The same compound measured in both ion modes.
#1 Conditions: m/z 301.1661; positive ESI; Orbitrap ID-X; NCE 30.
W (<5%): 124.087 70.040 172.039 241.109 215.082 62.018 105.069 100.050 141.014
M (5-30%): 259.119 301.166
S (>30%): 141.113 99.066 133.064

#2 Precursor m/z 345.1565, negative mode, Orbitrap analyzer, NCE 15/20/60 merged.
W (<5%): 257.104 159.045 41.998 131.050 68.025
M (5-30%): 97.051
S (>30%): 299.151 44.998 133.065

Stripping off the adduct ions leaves 300.1588 from 301.1661 as [M+H]+; 300.1583 from 345.1565 as [M+HCOO]-.
{"formula": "C16H20N4O2", "fragments": "from the [M+HCOO]- precursor, 299.151 C16H19N4O2-; 257.104 C13H13N4O2-; 133.065 C9H9O-; 97.051 C3H5N4-", "smiles": "CC(C)n1cnnc1CNC(=O)C1CCOc2ccccc21"}
